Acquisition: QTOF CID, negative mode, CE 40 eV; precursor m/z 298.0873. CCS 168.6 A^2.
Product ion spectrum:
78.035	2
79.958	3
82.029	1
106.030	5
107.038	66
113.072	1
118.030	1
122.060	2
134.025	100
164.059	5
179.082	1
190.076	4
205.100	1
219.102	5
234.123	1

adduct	[M-H]-
neutral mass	299.0940
precursor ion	C12H16N3O4S-
fragments	219.102 C11H13N3O2-, 134.025 C7H4NO2-, 107.038 C6H5NO-
formula	C12H17N3O4S
rdbe	6
groups	amide; methoxy; sulfonamide; benzene ring
smiles	COc1ccc(NC(=O)CN2CCCNS2(=O)=O)cc1
name	2-(1,1-dioxo-1lambda6,2,6-thiadiazinan-2-yl)-N-(4-methoxyphenyl)acetamide
